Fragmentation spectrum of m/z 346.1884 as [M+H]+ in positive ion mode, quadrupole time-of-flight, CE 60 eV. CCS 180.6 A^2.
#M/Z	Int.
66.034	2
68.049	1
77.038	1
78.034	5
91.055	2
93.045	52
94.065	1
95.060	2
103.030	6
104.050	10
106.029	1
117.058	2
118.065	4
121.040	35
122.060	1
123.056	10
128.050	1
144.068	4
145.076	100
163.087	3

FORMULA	C17H23N5O3
SMILES	COC1CC(c2nc(C)no2)N(C(=O)c2cccnc2NC(C)C)C1
NAME	3-[(2R,4S)-4-methoxy-2-(3-methyl-1,2,4-oxadiazol-5-yl)pyrrolidine-1-carbonyl]-N-(propan-2-yl)pyridin-2-amine
